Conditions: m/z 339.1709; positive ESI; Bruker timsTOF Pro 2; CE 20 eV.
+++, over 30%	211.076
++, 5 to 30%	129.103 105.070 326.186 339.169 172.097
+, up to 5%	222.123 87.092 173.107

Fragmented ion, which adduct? [M+H]+. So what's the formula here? C20H22N2O3. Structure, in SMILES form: CC(=O)N1CCN(C(=O)c2cc(Cc3ccccc3)ccc2O)CC1.
